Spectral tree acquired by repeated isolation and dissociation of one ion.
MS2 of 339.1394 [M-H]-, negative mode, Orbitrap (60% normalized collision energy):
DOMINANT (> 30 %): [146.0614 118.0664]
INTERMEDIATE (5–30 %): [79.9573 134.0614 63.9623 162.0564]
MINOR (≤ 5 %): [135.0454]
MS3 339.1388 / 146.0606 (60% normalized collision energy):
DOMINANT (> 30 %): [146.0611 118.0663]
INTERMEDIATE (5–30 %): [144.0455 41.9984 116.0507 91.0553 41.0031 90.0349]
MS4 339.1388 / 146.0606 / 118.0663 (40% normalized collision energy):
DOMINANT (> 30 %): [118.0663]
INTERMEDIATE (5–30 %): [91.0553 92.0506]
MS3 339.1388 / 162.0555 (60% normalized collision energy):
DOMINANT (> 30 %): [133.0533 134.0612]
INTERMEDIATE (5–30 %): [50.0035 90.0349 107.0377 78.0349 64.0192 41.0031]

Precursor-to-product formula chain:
C16H23N2O4S-, minus C7H15NO3S gives C9H8NO-, minus CO gives C8H8N-
C16H23N2O4S-, minus C7H15NO2S gives C9H8NO2-
FORMULA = C16H24N2O4S
SMILES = CN(C1CCCCC1)S(=O)(=O)Nc1cccc(CCC(=O)O)c1
